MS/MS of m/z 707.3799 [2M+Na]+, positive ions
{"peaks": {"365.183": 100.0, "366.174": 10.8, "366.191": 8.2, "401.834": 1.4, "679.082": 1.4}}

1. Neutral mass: 342.1943
2. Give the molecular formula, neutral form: C20H26N2O3
3. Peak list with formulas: 365.183 C20H26N2NaO3+
4. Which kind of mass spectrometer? Bruker timsTOF Pro 2
5. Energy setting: 60 eV
6. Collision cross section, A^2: 266.4
